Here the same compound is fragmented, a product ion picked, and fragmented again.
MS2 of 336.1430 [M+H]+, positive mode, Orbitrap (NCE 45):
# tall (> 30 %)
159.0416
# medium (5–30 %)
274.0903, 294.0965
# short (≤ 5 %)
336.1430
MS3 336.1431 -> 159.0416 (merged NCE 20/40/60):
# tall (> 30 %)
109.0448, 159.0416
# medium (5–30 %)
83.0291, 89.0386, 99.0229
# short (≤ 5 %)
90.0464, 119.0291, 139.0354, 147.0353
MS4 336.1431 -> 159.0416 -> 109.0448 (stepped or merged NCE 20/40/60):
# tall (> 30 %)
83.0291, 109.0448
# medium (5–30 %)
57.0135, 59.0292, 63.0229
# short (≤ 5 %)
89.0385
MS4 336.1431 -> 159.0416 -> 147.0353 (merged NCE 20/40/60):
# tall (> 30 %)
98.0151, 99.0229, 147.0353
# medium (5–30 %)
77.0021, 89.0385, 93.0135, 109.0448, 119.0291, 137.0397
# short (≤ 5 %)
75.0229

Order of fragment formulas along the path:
C16H17F3N5+ -(C8H11N5)-> C8H6F3+ -(CF2)-> C7H6F+
formula	C16H16F3N5
name	Longdaysin
smiles	n1cnc2c(ncn2C(C)C)c1NCc1cccc(C(F)(F)F)c1
